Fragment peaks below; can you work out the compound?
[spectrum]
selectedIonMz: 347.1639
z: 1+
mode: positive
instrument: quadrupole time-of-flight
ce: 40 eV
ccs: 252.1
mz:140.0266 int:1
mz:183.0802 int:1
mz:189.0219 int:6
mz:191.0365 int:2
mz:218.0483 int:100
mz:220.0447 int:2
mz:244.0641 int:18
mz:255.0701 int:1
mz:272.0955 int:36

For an [M+H]+ ion, the uncharged species has mass 347.1639 - 1.0073 = 346.1566 Da.
Accurate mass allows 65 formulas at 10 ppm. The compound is C18H23ClN4O (+1.7 ppm, 9 rings plus double bonds).
Fragment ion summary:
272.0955 C15H15ClN3+, loss of C3H9NO
244.0641 C13H11ClN3+, loss of C5H13NO
218.0483 C11H9ClN3+, loss of C7H15NO
189.0219 C10H6ClN2+, loss of C8H18N2O
Putative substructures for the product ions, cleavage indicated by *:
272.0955 *C1CCN(c2ccc(-c3ccccc3Cl)nn2)CC1
189.0219 *c1ccc(-c2ccccc2Cl)nn1
Annotation: CN(CCO)C1CCN(c2ccc(-c3ccccc3Cl)nn2)CC1, C18H23ClN4O
